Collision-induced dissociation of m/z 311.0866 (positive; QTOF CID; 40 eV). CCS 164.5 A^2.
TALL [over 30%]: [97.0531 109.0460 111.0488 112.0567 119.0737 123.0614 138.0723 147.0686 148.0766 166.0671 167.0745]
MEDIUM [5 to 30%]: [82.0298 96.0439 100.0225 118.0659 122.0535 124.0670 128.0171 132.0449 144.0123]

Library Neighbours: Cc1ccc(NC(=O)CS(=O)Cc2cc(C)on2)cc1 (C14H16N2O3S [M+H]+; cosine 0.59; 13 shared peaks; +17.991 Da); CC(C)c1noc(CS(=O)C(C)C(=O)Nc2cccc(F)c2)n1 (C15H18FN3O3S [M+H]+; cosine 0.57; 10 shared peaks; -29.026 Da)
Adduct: [M+H]+
Formula: C14H15FN2O3S
Precursor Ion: C14H16FN2O3S+
Fragments: 166.0671 C9H9FNO+; 138.0723 C8H9FN+; 112.0567 C6H7FN+; 109.0460 C7H6F+; 97.0531 C5H7NO+
Diagnostic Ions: 109.0460 = fluorobenzyl
Rdbe: 8
Smiles: Cc1cc(CS(=O)C(C)C(=O)Nc2ccccc2F)no1
